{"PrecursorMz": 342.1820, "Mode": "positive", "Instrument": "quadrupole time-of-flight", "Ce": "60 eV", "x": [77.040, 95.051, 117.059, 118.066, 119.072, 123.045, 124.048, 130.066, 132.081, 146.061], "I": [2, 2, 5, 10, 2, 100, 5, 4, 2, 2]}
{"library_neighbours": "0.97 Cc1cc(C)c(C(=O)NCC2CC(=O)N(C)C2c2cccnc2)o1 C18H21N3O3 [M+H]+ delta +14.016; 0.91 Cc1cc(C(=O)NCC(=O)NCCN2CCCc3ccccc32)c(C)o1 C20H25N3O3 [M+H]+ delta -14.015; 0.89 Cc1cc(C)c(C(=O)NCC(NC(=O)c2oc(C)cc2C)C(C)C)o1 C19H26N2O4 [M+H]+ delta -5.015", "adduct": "[M+H]+", "neutral_mass": "341.1739", "candidate_formulas": "C11H25ClFN7O2 (+1.4 ppm), C10H25FN7O3P (+2.0 ppm), C19H23N3O3 (+2.3 ppm), C15H27F3NO2P (+4.6 ppm); 41 CHNOPSFCl formulas within 10 ppm", "formula": "C19H23N3O3", "fragments": "130.066 C9H8N+, 123.045 C7H7O2+, 118.066 C8H8N+, 117.059 C8H7N+", "groups": "amide; lactam; pyridine; furan", "smiles": "CCN1C(=O)CC(CNC(=O)c2oc(C)cc2C)C1c1cccnc1"}
